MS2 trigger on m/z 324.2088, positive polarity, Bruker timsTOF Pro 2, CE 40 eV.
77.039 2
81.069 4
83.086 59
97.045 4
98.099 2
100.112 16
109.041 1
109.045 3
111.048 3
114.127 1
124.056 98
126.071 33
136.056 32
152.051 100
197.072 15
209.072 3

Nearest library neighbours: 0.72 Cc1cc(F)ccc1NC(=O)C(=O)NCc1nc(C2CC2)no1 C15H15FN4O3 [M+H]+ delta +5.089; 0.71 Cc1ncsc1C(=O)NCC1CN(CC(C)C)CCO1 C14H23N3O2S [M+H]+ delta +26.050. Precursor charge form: [M+H]+. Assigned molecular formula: C17H26FN3O2. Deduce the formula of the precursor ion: C17H27FN3O2+. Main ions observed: 152.051 C8H7FNO+, 124.056 C7H7FN+, 83.086 C6H11+. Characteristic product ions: 109.045 = fluorobenzyl. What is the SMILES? CCC(CC)(CNC(=O)C(=O)Nc1ccc(F)c(C)c1)N(C)C.
